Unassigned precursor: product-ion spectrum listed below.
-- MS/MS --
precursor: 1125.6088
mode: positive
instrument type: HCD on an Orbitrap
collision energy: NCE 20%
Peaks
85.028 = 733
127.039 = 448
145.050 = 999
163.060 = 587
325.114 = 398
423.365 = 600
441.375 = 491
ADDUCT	[M+H]+
NEUTRAL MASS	1124.5979
PRECURSOR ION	C54H93O24+
FRAGMENTS	325.114 C12H21O10+, 163.060 C6H11O5+, 145.050 C6H9O4+, 127.039 C6H7O3+, 85.028 C4H5O2+
FORMULA	C54H92O24
RDBE	9
CLASS	Lipids and lipid-like molecules > Steroids and steroid derivatives > Steroidal glycosides
NP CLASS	Terpenoids / Triterpenoids / Cucurbitane triterpenoids
GROUPS	alcohol; glycoside; steroid-type tetracycle
SMILES	CC(CCC(OC1OC(CO)C(O)C(O)C1OC1OC(CO)C(O)C(O)C1O)C(C)(C)O)C1CCC2(C)C3CC=C4C(CCC(OC5OC(COC6OC(CO)C(O)C(O)C6O)C(O)C(O)C5O)C4(C)C)C3(C)C(O)CC12C
NAME	Mogroside IV
MAIN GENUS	Siraitia
